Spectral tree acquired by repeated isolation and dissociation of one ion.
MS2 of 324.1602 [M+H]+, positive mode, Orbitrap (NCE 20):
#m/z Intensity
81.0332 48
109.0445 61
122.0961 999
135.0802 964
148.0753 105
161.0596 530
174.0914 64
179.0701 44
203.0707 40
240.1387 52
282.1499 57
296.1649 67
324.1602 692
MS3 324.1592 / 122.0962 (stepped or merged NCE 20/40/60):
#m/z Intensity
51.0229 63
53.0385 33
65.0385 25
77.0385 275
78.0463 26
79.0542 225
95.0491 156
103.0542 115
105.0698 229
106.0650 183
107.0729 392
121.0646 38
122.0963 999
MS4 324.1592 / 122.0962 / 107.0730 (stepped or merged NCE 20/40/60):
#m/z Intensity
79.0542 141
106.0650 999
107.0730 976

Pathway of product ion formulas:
C20H22NO3+, minus C12H10O3 gives C8H12N+, minus CH3 gives C7H9N+
formula: C20H21NO3
smiles: COc1ccc(C2CC(=O)N(c3ccc(C)cc3C)C(=O)C2)cc1
